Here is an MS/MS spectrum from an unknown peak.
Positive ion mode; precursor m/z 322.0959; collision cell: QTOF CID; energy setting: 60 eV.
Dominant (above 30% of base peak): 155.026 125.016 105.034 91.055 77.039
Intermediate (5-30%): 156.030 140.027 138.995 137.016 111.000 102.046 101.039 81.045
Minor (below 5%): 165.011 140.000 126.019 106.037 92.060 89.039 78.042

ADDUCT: [M+H]+
PRECURSOR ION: C15H17ClN3O3+
FRAGMENTS: 155.026 C8H8ClO+, 125.016 C7H6Cl+, 91.055 C7H7+, 81.045 C4H5N2+, 77.039 C6H5+
DIAGNOSTIC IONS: 125.016 = chlorobenzyl; 91.055 = benzyl/tropylium; 77.039 = phenyl
FORMULA: C15H16ClN3O3
GROUPS: ester, amide, methoxy, benzene ring, pyrazole, aryl chloride
SMILES: COC(=O)CC(NC(=O)Cn1cccn1)c1ccccc1Cl
